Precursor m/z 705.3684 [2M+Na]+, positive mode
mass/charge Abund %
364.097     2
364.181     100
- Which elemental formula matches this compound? C20H24FN3O
- Which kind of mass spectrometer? Bruker timsTOF Pro 2
- Which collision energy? 40 eV
- CCS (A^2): 260.6
